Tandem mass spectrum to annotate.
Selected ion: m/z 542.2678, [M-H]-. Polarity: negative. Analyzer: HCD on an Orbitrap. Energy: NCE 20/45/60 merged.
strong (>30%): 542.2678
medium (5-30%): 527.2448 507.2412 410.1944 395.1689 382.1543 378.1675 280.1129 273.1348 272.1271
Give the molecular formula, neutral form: C27H35F2N7O3
Notes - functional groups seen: amide, lactam, methoxy, tertiary amine, aniline nitrogen, benzene ring, piperidine
Predicted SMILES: COc1cc(C(=O)NC2CCN(C)CC2)ccc1Nc1ncc2c(n1)N(C1CCCC1)CC(F)(F)C(=O)N2C
